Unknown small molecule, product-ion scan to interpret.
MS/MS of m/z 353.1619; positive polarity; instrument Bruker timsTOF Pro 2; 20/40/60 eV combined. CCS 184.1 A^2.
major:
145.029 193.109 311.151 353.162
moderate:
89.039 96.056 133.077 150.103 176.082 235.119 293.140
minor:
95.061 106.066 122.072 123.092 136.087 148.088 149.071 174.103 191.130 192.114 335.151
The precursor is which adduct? [M+H]+
Neutral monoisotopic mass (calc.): 352.1535
Any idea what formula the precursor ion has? C19H21N4O3+
Major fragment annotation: 311.151 C17H19N4O2+; 193.109 C9H13N4O+; 145.029 C9H5O2+
Assign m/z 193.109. C9H13N4O+
Neutral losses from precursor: C2H2O (ketene) to 311.151
Provide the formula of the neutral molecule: C19H20N4O3
Total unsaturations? 12
List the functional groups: amide; benzene ring; piperidine; furan; pyrazole
Propose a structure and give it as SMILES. CC(=O)Nc1c[nH]nc1C1CCCN(C(=O)c2cc3ccccc3o2)C1
